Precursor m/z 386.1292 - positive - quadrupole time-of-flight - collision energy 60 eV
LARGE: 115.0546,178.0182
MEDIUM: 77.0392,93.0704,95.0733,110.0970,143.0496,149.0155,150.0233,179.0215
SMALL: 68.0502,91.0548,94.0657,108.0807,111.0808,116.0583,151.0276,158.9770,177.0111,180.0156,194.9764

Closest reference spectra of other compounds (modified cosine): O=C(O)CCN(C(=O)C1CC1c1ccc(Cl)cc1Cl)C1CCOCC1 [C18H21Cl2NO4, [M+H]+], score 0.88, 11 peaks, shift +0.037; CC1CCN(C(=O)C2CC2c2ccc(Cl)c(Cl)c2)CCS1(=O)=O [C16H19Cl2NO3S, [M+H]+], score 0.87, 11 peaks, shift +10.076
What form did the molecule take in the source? [M+H]+
Possible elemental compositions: C13H22F3N5OS2 (+0.4 ppm), C19H25Cl2NO3 (+2.0 ppm), C13H25FN3O5PS (-4.5 ppm); 121 CHNOPSFCl formulas within 10 ppm
What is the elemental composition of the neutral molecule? C19H25Cl2NO3
Main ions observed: 150.0233 C9H7Cl+; 149.0155 C9H6Cl+; 143.0496 C10H7O+; 115.0546 C9H7+; 110.0970 C7H12N+; 95.0733 C6H9N+; 93.0704 C7H9+; 77.0392 C6H5+
Groups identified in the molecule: amide; alcohol; benzene ring; aryl chloride
Structure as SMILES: CCOC1CC(O)(CNC(=O)C2CC2c2cccc(Cl)c2Cl)C1(C)C
Give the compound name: 2-(2,3-dichlorophenyl)-N-[(3-ethoxy-1-hydroxy-2,2-dimethylcyclobutyl)methyl]cyclopropane-1-carboxamide
